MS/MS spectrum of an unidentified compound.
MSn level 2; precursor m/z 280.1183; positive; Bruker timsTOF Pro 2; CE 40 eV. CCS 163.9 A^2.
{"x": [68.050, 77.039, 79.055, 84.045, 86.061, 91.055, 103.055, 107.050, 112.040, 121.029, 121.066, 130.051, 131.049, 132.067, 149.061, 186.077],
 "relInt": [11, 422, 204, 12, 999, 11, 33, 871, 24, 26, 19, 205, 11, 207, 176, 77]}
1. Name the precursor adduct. [M+H]+
2. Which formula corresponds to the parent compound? C14H17NO5
3. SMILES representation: O=C(O)C1COCCN1C(=O)CCOc1ccccc1
